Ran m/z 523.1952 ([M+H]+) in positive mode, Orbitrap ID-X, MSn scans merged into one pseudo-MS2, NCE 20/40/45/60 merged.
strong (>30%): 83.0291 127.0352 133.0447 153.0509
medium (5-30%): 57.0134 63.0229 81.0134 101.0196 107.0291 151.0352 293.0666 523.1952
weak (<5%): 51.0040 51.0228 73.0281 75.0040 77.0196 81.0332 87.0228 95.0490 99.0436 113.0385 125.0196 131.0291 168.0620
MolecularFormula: C23H28F2N6O4S
Molecular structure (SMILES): CCCSc1nc(NC2CC2c2ccc(F)c(F)c2)c2nnn(C3CC(OCCO)C(O)C3O)c2n1
Compound: Ticagrelor
